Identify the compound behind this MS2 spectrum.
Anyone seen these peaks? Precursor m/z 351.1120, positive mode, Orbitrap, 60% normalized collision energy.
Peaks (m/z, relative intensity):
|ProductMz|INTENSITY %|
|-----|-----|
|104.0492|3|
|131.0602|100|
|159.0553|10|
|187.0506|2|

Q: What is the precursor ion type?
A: [M+H]+
Q: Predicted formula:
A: C15H18N4O4S
Q: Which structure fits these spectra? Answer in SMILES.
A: CS(=O)(=O)N1CCN(C(=O)Cn2c(=O)cnc3ccccc32)CC1
